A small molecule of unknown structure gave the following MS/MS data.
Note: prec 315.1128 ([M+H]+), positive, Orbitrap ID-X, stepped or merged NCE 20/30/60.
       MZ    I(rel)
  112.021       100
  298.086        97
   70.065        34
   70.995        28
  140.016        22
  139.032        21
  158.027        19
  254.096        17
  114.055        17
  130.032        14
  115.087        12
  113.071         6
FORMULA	C12H18N4O4S
GROUPS	carboxylic acid; amide; urea; thiazole
SMILES	Cc1nc(CC(=O)NC(CCCNC(N)=O)C(=O)O)cs1
